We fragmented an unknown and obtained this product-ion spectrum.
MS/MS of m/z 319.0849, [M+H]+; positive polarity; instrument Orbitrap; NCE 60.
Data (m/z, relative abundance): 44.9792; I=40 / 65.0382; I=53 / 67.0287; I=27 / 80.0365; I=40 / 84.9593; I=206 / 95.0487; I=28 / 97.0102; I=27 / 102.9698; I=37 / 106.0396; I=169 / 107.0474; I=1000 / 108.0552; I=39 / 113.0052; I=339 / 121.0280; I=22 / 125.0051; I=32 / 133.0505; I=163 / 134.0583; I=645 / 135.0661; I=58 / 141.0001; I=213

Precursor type [M+H]+; M(neutral) = 319.0849 - 1.0073 = 318.0776 Da.
Only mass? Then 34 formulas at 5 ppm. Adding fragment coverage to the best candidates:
C9H15ClN8OS -0.6 ppm, 85%
C14H14N4O3S -3.3 ppm, 92%
C12H13F3N4OS +4.4 ppm, 86%
m/z 141.0001 is explained by C14H14N4O3S as C6H5O2S+; no subformula of C12H13F3N4OS matches it.
Most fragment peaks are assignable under C14H14N4O3S, so it is kept (-3.3 ppm, RDBE 10).
Working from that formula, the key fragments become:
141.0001 C6H5O2S+, loss of C8H10N4O
135.0661 C6H7N4+, loss of C8H8O3S
134.0583 C6H6N4+, loss of C8H9O3S
133.0505 C6H5N4+, loss of C8H10O3S
125.0051 C6H5OS+, loss of C8H10N4O2
113.0052 C5H5OS+, loss of C9H10N4O2
65.0382 C5H5+, loss of C9H10N4O3S
The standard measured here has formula C14H14N4O3S and structure n12cc(NS(=O)(=O)c3ccccc3OCC)cnc1ccn2.
